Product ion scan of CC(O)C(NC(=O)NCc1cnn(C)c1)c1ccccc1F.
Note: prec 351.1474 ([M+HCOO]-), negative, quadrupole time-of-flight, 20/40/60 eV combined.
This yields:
75.025 ... 26
95.031 ... 183 "C6H4F-"
108.055 ... 24 "C5H6N3-"
135.067 ... 43
136.050 ... 36 "C6H6N3O-"
241.109 ... 408 "C13H13N4O-"
261.116 ... 1000 "C13H14FN4O-"
351.149 ... 56
